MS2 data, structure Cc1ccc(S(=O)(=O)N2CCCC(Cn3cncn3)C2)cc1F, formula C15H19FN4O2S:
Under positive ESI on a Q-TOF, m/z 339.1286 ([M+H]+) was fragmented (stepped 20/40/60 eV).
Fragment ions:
minor (below 5%): 70.0402 [C2H4N3+]	97.0888 [C6H11N+]	175.0034	202.0335 [C8H9FNO2S+]. moderate (5-30%): 82.0654 [C5H8N+]	83.0295	96.0813 [C6H10N+]	137.0520	216.0494 [C9H11FNO2S+]	270.0960 [C13H17FNO2S+]. major (above 30% of base peak): 109.0457 [C7H6F+]	173.0075 [C7H6FO2S+]	339.1290 [C15H20FN4O2S+].
